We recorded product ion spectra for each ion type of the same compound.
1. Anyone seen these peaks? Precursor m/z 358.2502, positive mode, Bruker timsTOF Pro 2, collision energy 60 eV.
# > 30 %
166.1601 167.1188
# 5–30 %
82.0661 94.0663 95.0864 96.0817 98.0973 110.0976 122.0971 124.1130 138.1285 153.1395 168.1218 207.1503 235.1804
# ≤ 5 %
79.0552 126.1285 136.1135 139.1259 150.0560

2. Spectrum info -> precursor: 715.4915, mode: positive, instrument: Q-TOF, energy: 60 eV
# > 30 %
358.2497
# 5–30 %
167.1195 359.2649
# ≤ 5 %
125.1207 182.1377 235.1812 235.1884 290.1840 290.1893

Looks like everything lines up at 357.2429 from 358.2502 as [M+H]+; 357.2421 from 715.4915 as [2M+H]+ neutral.
Molecular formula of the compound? C21H31N3O2. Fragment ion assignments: from the [M+H]+ precursor, 207.1503 C12H19N2O+, 167.1188 C9H15N2O+, 166.1601 C11H20N+, 96.0817 C6H10N+, 95.0864 C7H11+. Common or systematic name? 8-(cyclobutylmethyl)-2-(4,5,6,7-tetrahydro-1,2-benzoxazole-3-carbonyl)-2,8-diazaspiro[4.5]decane. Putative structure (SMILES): O=C(c1noc2c1CCCC2)N1CCC2(CCN(CC3CCC3)CC2)C1.
